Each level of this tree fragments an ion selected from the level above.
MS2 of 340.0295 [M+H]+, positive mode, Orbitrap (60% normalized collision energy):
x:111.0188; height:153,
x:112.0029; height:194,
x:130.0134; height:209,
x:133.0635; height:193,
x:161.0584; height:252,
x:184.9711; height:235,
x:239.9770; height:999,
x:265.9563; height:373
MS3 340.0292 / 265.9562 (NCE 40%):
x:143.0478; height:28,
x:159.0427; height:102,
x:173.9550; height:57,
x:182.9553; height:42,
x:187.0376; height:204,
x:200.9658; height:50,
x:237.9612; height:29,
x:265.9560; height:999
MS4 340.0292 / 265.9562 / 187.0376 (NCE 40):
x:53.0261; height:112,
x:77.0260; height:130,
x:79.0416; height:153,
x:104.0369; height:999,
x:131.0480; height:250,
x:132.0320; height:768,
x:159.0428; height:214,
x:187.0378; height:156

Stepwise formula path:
C13H15BrN3O3+, minus C4H10O gives C9H5BrN3O2+
Give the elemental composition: C13H14BrN3O3
Structure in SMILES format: N(CC)(C(=O)c1coc(OCC)n1)c1ccc(Br)cn1
